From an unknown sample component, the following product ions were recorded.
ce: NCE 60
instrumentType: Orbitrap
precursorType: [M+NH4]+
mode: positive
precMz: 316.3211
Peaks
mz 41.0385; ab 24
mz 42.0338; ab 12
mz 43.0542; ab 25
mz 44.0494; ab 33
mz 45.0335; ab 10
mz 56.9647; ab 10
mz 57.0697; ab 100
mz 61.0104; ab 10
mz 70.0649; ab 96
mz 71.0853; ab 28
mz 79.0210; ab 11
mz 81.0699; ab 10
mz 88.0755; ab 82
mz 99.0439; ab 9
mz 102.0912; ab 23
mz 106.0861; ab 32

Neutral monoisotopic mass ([M+NH4]+): 316.3211 - 18.0338 = 298.2873 Da
Unambiguously C19H38O2: the only formula within 5 ppm (+0.3 ppm, RDBE 1).
Interpretation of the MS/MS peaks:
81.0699 C6H9+, loss of C13H33NO2
71.0853 C5H11+, loss of C14H31NO2
57.0697 C4H9+, loss of C15H33NO2; butyl cation
43.0542 C3H7+, loss of C16H35NO2
41.0385 C3H5+, loss of C16H37NO2
Confirmed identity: Methyl stearate, C19H38O2, CCCCCCCCCCCCCCCCCC(=O)OC
Identify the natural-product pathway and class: Fatty acids; Fatty esters; Wax monoesters
